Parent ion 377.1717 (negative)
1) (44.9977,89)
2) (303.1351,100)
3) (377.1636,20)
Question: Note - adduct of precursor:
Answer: [M+HCOO]-
Question: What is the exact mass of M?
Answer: 332.1736
Question: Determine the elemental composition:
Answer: C18H24N2O4
Question: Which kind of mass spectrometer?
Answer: Orbitrap ID-X
Question: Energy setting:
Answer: NCE 20%
